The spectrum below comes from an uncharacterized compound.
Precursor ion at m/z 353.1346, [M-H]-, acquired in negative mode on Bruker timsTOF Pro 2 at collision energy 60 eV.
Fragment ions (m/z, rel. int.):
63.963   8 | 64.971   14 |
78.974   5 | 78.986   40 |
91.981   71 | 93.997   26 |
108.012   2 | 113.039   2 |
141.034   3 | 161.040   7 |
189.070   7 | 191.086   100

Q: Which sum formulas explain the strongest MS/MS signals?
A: 93.997 CH4NO2S-; 91.981 CH2NO2S-; 78.986 CH3O2S-
Q: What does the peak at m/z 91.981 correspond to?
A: CH2NO2S-
Q: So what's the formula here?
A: C17H23FN2O3S
Q: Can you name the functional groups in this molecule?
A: amide; sulfonamide; benzene ring; piperidine; aryl fluoride
Q: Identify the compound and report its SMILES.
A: CS(=O)(=O)NCC1CCCCN1C(=O)CC=Cc1ccc(F)cc1
